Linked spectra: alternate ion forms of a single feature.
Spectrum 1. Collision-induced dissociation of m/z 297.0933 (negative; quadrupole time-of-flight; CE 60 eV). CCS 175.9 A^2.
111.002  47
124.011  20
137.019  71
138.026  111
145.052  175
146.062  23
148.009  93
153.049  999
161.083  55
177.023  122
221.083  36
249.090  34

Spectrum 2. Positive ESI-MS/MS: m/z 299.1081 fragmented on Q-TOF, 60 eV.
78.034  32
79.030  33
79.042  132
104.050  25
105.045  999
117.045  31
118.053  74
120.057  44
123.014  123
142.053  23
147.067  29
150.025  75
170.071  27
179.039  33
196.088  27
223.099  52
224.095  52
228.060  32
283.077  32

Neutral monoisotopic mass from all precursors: 298.1006 from 297.0933 as [M-H]-, 298.1008 from 299.1081 as [M+H]+.
{"formula": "C14H14N6S", "fragments": "from the [M+H]+ precursor, 179.039 C7H7N4S+; 123.014 C6H5NS+; 105.045 C6H5N2+; 79.042 C5H5N+; 79.030 C4H3N2+", "smiles": "CC(C)c1nccc(Sc2nnc(-c3ccncc3)[nH]2)n1", "name": "2-(propan-2-yl)-4-{[5-(pyridin-4-yl)-4H-1,2,4-triazol-3-yl]sulfanyl}pyrimidine"}
